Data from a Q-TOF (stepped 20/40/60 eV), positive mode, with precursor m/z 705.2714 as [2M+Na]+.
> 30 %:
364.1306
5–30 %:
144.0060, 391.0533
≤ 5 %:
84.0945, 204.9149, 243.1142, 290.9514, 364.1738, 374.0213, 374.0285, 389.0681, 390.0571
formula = C15H23N3O4S
smiles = C(=O)(c1cccnc1O)N1CCCN(S(=O)(=O)CCCC)CC1
name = 3-[4-(butane-1-sulfonyl)-1,4-diazepane-1-carbonyl]pyridin-2-ol
